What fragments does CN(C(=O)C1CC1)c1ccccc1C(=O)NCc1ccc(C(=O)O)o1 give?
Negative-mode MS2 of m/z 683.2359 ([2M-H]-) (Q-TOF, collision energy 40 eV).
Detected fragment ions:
84.0451;3 = C4H6NO- / 174.0926;9 = C11H12NO- / 200.0716;6 = C12H10NO2- / 229.0988;10 = C13H13N2O2- / 297.1249;100 = C17H17N2O3-
341.1151;36 = C18H17N2O5-
CCS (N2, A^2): 254.5
